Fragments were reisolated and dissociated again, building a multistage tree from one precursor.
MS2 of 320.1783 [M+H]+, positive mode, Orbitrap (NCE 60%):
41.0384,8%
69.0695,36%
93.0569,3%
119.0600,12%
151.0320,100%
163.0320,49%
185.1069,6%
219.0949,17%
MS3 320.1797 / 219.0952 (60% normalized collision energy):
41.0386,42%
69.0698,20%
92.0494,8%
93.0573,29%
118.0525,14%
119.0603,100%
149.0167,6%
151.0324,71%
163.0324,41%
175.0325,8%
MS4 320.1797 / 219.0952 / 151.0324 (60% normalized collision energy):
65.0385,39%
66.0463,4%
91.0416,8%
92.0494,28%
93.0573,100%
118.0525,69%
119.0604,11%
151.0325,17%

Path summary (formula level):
C17H26N3OS+, minus C5H11NO gives C12H15N2S+, minus C5H8 gives C7H7N2S+
Which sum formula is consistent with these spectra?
C17H25N3OS
Assigned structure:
CCCCC(=O)NC(=S)Nc1ccccc1N1CCCCC1
Any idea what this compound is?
N-pentanoyl-N'-[2-(1-piperidinyl)phenyl]thiourea
